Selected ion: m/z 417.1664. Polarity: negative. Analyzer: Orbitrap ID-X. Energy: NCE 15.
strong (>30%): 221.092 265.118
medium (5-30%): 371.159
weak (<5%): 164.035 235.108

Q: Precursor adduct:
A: [M+HCOO]-
Q: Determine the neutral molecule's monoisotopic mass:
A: 372.1685
Q: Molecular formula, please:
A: C20H24N2O5
Q: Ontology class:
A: Pyridines and derivatives / Pyridinecarboxylic acids and derivatives
Q: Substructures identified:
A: carboxylic acid, amide, alcohol, benzene ring, pyridine
Q: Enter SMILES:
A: O=C(CC(C)C)NCCn1cc(C(=O)O)c(=O)cc1C(O)c1ccccc1
